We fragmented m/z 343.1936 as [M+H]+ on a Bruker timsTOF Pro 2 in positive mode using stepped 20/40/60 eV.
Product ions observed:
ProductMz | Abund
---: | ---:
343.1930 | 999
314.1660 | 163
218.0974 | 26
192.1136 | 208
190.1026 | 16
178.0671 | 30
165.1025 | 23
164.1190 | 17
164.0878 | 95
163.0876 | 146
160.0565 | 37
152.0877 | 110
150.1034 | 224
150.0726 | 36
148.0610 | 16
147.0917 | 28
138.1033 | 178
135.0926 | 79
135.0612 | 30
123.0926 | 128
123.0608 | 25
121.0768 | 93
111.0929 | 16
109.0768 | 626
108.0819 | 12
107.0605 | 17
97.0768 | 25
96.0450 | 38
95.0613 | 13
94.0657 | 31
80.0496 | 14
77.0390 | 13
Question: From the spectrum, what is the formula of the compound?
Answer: C19H23FN4O
Question: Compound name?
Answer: 2-[(3R,4S)-4-(1,5-dimethyl-1H-pyrazol-4-yl)pyrrolidine-3-carbonyl]-7-fluoro-1,2,3,4-tetrahydroisoquinoline
Question: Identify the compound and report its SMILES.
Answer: Cc1c(C2CNCC2C(=O)N2CCc3ccc(F)cc3C2)cnn1C
